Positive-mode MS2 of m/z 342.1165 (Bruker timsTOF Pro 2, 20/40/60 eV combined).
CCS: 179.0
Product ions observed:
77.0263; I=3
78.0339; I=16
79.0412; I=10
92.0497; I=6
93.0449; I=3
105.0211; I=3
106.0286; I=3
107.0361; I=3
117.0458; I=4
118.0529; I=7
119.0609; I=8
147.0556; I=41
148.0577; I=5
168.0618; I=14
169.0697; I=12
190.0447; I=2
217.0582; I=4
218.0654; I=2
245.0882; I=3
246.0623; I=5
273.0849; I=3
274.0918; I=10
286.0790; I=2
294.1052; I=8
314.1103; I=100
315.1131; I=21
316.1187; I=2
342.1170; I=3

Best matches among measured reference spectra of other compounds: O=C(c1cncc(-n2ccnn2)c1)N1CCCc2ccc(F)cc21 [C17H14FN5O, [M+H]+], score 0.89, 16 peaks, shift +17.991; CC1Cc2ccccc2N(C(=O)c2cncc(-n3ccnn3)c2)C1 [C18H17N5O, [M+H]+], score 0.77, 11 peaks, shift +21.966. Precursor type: [M+H]+. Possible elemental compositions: C17H13F2N5O (+1.2 ppm), C8H20Cl2F3N7 (-5.0 ppm), C8H16F5N5O4 (-8.9 ppm); 69 CHNOPSFCl formulas within 10 ppm. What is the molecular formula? C17H13F2N5O. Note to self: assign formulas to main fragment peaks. 274.0918 C13H10F2N5+, 169.0697 C9H9F2N+, 168.0618 C9H8F2N+, 147.0556 C8H7N2O+, 78.0339 C5H4N+. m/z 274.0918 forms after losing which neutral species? C4H4O. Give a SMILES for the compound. O=C(c1cncc(-n2ccnn2)c1)N1CCCc2cc(F)c(F)cc21.
